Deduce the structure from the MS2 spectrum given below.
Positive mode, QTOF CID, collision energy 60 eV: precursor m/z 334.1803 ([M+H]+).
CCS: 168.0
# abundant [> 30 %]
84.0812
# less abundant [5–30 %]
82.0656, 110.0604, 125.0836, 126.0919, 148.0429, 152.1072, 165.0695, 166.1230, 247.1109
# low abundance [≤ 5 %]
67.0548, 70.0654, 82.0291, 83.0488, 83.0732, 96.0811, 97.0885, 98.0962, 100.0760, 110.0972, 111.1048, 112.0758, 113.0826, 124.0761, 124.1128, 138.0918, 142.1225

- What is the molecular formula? C14H27N3O4S
- Structure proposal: NS(=O)(=O)C1CCCN(C(=O)CCCCN2CCOCC2)C1
- Identified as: 1-[5-(morpholin-4-yl)pentanoyl]piperidine-3-sulfonamide
